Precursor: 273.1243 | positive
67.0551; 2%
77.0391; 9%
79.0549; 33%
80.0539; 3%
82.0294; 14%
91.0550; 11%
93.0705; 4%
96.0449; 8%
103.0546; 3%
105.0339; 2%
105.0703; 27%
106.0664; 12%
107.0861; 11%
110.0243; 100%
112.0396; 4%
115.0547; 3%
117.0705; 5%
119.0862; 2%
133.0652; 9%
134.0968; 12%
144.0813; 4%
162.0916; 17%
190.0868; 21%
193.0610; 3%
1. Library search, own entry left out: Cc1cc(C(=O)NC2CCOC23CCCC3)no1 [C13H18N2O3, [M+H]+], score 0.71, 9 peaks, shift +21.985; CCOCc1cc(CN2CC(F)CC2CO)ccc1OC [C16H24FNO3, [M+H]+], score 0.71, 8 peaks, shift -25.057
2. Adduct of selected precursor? [M+H]+
3. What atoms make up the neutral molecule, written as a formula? C15H16N2O3
4. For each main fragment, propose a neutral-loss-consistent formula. 110.0243 C5H4NO2+, 105.0703 C8H9+, 79.0549 C6H7+
5. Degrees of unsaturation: 9
6. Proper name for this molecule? 4-[(5-methyl-1,2-oxazol-3-yl)methyl]-4-azatricyclo[5.2.2.0,2,6]undec-8-ene-3,5-dione
7. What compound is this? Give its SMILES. Cc1cc(CN2C(=O)C3C4C=CC(CC4)C3C2=O)no1
8. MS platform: Bruker timsTOF Pro 2
9. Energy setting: 40 eV
